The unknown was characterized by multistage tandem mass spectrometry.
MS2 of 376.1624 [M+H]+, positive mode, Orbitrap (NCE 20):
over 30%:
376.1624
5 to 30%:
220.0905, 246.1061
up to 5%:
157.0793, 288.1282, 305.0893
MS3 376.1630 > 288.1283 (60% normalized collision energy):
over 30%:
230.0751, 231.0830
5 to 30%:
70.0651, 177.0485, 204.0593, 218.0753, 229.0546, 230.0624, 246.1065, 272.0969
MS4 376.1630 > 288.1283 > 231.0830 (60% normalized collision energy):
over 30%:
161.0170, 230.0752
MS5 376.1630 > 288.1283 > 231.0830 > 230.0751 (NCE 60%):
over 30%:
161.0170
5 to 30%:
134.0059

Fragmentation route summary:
C18H26N5S2+ -(C4H8S)-> C14H18N5S+ -(C2H5N2)-> C12H13N3S+ -(H)-> C12H12N3S+
{"formula": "C18H25N5S2", "smiles": "CC(C)c1cc2c(N3CCN(C4=NCC(C)(C)S4)CC3)ncnc2s1", "name": "MI-3"}
